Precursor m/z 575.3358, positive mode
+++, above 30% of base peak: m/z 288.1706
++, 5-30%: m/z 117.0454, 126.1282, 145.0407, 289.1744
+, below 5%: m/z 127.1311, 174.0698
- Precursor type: [2M+H]+
- Molecular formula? C16H21N3O2
- MS2 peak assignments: 288.1706 C16H22N3O2+, 145.0407 C8H5N2O+, 126.1282 C8H16N+
- Structure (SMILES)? CCC1(CO)CCN(C(=O)c2ccc3cc[nH]c3n2)CC1
- MS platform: Bruker timsTOF Pro 2
- Collision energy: stepped 20/40/60 eV
- Collision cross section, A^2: 238.2
